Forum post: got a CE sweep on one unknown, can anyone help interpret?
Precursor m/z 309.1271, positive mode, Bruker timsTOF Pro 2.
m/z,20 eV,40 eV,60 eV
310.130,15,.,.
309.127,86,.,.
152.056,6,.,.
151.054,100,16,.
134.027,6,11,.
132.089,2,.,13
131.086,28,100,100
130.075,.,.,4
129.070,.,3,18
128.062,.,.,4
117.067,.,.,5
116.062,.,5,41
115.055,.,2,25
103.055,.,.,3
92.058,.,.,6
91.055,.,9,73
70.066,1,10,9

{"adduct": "[M+H]+", "fragments": "134.027 C4H8NO2S+, 131.086 C10H11+, 129.070 C10H9+, 116.062 C9H8+, 115.055 C9H7+, 91.055 C7H7+", "formula": "C15H20N2O3S", "smiles": "N1(C(=O)Cc2ccc3c(c2)CCC3)CCC(S(N)(=O)=O)C1"}
